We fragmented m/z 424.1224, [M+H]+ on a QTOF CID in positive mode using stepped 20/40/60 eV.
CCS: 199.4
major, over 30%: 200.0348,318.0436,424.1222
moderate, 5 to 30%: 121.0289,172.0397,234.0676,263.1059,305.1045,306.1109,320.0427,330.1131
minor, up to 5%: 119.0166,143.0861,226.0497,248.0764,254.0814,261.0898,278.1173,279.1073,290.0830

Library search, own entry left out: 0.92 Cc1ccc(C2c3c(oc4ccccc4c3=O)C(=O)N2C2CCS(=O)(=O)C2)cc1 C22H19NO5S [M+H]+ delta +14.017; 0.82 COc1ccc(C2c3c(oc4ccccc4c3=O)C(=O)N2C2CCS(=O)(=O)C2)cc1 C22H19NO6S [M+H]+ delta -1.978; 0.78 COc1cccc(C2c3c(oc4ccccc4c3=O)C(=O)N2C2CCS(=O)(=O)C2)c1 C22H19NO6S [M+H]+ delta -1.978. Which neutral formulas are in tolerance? C18H22ClF4N3S (-1.9 ppm), C23H21NO5S (+2.6 ppm), C16H13F4N9O (-6.6 ppm), C15H20ClF2N5O5 (+7.1 ppm), C13H14F5N9O2 (-9.3 ppm); 205 CHNOPSFCl formulas within 10 ppm. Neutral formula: C23H21NO5S. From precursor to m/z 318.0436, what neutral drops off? C8H10. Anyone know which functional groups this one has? lactam, sulfone, benzene ring. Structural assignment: c12ccccc1oc1c(c2=O)C(c2ccc(CC)cc2)N(C2CCS(=O)(=O)C2)C1=O.
